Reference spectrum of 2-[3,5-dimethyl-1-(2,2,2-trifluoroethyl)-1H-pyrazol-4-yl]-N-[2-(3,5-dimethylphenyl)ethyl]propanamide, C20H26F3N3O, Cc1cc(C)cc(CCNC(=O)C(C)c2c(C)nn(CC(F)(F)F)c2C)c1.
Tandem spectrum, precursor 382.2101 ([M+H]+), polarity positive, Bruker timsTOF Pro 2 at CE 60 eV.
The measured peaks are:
205.095 100
185.089 13
150.053 30
135.092 22
133.102 21
131.086 12
124.037 13
105.070 24
Ion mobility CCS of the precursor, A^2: 188.9
